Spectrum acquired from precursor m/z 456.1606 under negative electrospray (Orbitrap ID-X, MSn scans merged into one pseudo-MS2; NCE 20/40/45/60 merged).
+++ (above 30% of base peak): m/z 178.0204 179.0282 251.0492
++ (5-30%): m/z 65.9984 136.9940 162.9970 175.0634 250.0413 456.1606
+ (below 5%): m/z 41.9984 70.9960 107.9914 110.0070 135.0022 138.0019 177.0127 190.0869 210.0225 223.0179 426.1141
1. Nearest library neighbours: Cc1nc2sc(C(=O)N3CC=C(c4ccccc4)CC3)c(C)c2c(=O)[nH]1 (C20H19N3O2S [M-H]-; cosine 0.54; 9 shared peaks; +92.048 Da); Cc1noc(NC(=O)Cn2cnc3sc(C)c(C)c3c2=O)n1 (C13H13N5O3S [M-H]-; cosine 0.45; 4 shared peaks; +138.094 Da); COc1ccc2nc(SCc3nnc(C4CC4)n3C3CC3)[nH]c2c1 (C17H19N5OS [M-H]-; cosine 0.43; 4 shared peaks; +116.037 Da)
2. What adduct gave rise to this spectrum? [M-H]-
3. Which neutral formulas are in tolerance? C31H23NO3 (+0.2 ppm), C17H33Cl2N5O3S (-0.5 ppm), C23H33ClFNOS2 (+0.6 ppm), C16H24F5N7OS (-1.0 ppm), C23H27N3O5S (+1.6 ppm); 114 CHNOPSFCl formulas within 5 ppm
4. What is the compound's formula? C23H27N3O5S
5. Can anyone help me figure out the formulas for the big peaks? 251.0492 C11H11N2O3S-, 223.0179 C9H7N2O3S-, 190.0869 C11H12NO2-, 179.0282 C8H7N2OS-, 178.0204 C8H6N2OS-, 175.0634 C10H9NO2-, 162.9970 C7H3N2OS-, 135.0022 C6H3N2S-
6. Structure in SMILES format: CCOC(=O)c1sc2nc(CN3CCc4cc(OC)c(OC)cc4C3C)[nH]c(=O)c2c1C
